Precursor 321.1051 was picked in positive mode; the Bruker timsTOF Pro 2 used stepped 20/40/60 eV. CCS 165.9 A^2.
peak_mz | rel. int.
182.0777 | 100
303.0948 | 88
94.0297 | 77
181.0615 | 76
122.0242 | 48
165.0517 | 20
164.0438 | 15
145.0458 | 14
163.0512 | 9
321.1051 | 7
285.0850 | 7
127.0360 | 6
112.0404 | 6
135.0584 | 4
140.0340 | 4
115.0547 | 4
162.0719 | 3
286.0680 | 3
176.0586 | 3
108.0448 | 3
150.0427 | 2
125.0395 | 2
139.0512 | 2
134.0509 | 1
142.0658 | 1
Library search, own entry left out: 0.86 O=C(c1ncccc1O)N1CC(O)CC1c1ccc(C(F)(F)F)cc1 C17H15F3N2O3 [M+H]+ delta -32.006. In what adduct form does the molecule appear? [M+H]+. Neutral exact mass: 320.0972. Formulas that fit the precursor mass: C11H17F5N2OS (-1.1 ppm), C16H14F2N2O3 (+1.8 ppm), C9H11F3N8O2 (+6.6 ppm), C9H17FN8S2 (-7.3 ppm); 70 CHNOPSFCl formulas within 10 ppm. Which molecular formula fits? C16H14F2N2O3. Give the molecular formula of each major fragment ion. 303.0948 C16H13F2N2O2+; 182.0777 C10H10F2N+; 181.0615 C8H9N2O3+. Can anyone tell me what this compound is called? 2-[2-(2,5-difluorophenyl)-4-hydroxypyrrolidine-1-carbonyl]pyridin-3-ol. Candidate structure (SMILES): O=C(c1ncccc1O)N1CC(O)CC1c1cc(F)ccc1F.
